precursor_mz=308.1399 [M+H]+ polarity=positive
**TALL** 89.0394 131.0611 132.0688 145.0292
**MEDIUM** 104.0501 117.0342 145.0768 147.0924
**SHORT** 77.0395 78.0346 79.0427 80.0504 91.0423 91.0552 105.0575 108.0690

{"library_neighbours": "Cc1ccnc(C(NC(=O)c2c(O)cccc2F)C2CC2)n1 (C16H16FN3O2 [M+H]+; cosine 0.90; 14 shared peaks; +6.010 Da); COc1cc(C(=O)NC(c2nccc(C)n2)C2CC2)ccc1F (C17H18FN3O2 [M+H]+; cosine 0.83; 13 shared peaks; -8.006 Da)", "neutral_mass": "307.1321", "candidate_formulas": "C12H23Cl2N5 (-1.4 ppm), C18H17N3O2 (+1.8 ppm), C10H21F4N3OS (-5.0 ppm); 31 CHNOPSFCl formulas within 10 ppm", "formula": "C18H17N3O2", "groups": "amide, benzene ring, furan, pyrimidine", "smiles": "Cc1ccnc(C(NC(=O)c2coc3ccccc23)C2CC2)n1", "name": "N-[cyclopropyl(4-methylpyrimidin-2-yl)methyl]-1-benzofuran-3-carboxamide", "instrument": "Bruker timsTOF Pro 2", "collision_energy": "60 eV", "ccs": "173.6"}
